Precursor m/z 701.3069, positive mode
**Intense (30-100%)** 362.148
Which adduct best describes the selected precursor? [2M+Na]+. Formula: C19H21N3O3. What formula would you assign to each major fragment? 362.148 C19H21N3NaO3+. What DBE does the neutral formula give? 11. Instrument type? Bruker timsTOF Pro 2. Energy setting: 40 eV. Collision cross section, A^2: 243.4.
